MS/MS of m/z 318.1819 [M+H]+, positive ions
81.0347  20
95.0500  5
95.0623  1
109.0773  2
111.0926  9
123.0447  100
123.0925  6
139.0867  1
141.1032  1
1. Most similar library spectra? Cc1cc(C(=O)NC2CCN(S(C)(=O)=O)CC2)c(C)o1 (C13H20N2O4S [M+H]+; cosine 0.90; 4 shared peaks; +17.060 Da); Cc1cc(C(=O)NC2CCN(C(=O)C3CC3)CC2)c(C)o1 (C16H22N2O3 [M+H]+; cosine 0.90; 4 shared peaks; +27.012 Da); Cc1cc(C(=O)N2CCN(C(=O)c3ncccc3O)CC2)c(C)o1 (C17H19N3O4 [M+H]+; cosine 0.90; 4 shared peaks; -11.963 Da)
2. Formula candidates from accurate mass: C12H26F3N3OS (-0.8 ppm), C17H23N3O3 (+2.2 ppm), C12H24ClN7O (+4.8 ppm), C11H25F2N3O5 (-5.1 ppm), C17H23F4N (-6.4 ppm); 22 CHNOPSFCl formulas within 10 ppm
3. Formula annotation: C17H23N3O3
4. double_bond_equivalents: 8
5. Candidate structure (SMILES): Cc1cc(C(=O)NC2CCOC2c2c(C)nn(C)c2C)c(C)o1
6. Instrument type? Bruker timsTOF Pro 2
7. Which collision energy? 60 eV
8. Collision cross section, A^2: 179.1
